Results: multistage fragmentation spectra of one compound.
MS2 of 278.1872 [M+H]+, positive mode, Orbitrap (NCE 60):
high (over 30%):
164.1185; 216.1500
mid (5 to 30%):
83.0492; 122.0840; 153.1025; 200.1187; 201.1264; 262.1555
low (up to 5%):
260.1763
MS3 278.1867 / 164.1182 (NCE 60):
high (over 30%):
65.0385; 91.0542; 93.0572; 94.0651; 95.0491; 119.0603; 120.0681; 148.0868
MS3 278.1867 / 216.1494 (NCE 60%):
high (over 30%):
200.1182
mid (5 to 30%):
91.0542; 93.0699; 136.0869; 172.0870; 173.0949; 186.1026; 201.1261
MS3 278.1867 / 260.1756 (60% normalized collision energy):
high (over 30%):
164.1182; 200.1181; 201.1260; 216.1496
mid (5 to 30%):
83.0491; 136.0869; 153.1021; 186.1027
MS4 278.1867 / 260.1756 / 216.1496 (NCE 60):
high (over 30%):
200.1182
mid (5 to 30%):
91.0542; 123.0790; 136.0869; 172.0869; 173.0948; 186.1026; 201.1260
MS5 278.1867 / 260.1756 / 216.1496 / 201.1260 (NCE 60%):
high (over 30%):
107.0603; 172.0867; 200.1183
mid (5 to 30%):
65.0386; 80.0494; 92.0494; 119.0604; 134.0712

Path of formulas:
C15H24N3O2+, minus C6H10O2 gives C9H14N3+
C15H24N3O2+, minus C2H6O2 gives C13H18N3+
C15H24N3O2+, minus H2O gives C15H22N3O+, minus C2H4O gives C13H18N3+, minus CH3 gives C12H15N3+
Question: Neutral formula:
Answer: C15H23N3O2
Question: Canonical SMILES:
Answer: Cc1cc(C(C)C)nc(N2CCC(CC(=O)O)CC2)n1
